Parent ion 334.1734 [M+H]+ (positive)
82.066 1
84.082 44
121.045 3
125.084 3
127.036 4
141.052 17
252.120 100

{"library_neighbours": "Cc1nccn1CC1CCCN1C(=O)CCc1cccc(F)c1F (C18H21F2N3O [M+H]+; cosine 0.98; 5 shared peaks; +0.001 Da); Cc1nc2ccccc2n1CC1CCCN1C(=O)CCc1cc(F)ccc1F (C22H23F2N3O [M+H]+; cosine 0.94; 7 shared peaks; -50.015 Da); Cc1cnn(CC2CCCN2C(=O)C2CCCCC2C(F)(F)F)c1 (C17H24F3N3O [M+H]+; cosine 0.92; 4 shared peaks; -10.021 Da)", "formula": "C18H21F2N3O", "fragments": "252.120 C14H16F2NO+; 141.052 C8H7F2+; 84.082 C5H10N+", "smiles": "Cc1nccn1CC1CCCN1C(=O)CCc1cc(F)ccc1F", "instrument": "Bruker timsTOF Pro 2", "collision_energy": "40 eV", "ccs": "168.1"}
